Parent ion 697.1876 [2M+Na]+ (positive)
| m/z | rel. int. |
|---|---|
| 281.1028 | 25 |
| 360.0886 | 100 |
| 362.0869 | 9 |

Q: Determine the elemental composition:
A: C16H19NO5S
Q: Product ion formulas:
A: 360.0886 C16H19NNaO5S+
Q: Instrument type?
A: Bruker timsTOF Pro 2
Q: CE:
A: 20/40/60 eV combined
Q: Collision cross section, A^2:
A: 254.6
